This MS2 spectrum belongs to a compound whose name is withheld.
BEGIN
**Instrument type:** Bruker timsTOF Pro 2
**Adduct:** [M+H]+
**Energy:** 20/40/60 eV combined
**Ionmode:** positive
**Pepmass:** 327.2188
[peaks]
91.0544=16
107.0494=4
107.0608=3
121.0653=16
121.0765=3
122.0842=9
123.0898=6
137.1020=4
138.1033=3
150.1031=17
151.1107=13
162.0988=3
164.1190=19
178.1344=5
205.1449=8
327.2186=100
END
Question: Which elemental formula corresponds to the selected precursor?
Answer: C19H27N4O+
Question: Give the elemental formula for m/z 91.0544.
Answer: C7H7+
Question: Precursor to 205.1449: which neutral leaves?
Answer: C8H10O
Question: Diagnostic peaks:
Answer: 91.0544 = benzyl/tropylium
Question: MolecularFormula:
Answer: C19H26N4O
Question: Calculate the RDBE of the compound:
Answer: 9
Question: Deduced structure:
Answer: COc1ccccc1CN1CCN(c2ccnc(C(C)C)n2)CC1
